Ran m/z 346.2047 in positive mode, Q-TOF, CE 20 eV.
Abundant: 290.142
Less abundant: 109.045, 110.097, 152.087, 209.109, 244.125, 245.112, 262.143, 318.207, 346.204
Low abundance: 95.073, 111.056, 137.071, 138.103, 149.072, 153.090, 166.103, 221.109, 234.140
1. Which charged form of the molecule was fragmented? [M+H]+
2. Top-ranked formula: C18H24FN5O
3. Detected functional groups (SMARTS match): lactam; tertiary amine; benzene ring; piperazine; aryl fluoride
4. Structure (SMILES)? CC(C)(C)n1cc(CN2CCN(Cc3cccc(F)c3)C(=O)C2)nn1
